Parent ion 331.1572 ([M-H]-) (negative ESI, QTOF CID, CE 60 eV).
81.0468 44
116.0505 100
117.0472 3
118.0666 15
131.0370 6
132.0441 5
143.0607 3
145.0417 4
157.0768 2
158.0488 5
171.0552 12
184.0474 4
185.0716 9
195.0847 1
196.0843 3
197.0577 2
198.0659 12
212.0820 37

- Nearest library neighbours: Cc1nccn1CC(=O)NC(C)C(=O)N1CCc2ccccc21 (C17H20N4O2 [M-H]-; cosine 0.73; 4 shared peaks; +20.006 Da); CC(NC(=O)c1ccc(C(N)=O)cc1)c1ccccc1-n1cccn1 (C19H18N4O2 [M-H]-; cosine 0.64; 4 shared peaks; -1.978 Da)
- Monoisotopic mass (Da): 332.1637
- Composition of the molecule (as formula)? C20H20N4O
- Assign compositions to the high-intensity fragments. 212.0820 C12H10N3O-, 198.0659 C11H8N3O-, 185.0716 C11H9N2O-, 171.0552 C10H7N2O-, 158.0488 C9H6N2O-, 118.0666 C8H8N-, 116.0505 C8H6N-, 81.0468 C4H5N2-
- Which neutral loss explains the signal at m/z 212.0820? C8H9N
- Functional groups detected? amide, aniline nitrogen, benzene ring, pyrazole
- Annotated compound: N-{2-[(2,3-dihydro-1H-indol-1-yl)methyl]phenyl}-3-methyl-1H-pyrazole-5-carboxamide
- Output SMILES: Cc1cc(C(=O)Nc2ccccc2CN2CCc3ccccc32)[nH]n1
